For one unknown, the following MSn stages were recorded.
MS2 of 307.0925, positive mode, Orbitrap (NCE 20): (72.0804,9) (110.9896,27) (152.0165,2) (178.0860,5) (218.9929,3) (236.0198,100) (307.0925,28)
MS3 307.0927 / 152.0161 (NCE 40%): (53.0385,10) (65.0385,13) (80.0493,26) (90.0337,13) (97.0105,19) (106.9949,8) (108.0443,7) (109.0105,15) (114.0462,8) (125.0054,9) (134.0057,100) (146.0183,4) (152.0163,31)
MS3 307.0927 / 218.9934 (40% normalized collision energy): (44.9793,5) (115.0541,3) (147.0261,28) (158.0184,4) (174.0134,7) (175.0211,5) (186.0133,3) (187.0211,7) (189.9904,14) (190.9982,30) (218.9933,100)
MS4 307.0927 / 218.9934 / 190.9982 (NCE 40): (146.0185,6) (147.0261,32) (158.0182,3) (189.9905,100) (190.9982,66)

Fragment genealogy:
C15H19N2OS2+, minus C8H13NS gives C7H6NOS+
C15H19N2OS2+, minus C4H12N2 gives C11H7OS2+, minus CO gives C10H7S2+
Which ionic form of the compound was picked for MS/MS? [M+H]+. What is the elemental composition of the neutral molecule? C15H18N2OS2. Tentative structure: O=C(NCC(c1ccsc1)N1CCCC1)c1cccs1.
